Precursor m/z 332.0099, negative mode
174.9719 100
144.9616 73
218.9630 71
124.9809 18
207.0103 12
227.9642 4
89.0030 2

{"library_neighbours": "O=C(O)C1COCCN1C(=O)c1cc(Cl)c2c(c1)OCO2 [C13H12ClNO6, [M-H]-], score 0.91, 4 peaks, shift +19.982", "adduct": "[M-H]-", "candidate_formulas": "C13H13Cl2NO5 (+0.3 ppm), C20H6ClF2N (+4.5 ppm), C11H10F2N3O3PS (+7.0 ppm), C9H17ClNO6PS (-9.3 ppm), C9H8ClF4N3O4 (+9.7 ppm); 96 CHNOPSFCl formulas within 10 ppm", "formula": "C13H13Cl2NO5", "fragments": "174.9719 C7H5Cl2O-, 144.9616 C6H3Cl2-, 124.9809 C6H2ClO-", "smiles": "COc1c(Cl)cc(C(=O)N2CCOCC2C(=O)O)cc1Cl", "instrument": "Bruker timsTOF Pro 2", "collision_energy": "40 eV", "ccs": "174.0"}
